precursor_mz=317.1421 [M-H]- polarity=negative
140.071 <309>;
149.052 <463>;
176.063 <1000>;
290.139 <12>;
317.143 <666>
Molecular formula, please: C16H19FN4O2. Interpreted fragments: 176.063 C9H7FN3-; 140.071 C7H10NO2-. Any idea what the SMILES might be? O=C(Nc1cnn(-c2ccccc2F)c1)NC1CCC(O)CC1. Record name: 3-[1-(2-fluorophenyl)-1H-pyrazol-4-yl]-1-[(1r,4r)-4-hydroxycyclohexyl]urea. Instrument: Bruker timsTOF Pro 2. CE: 20 eV. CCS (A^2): 184.3.
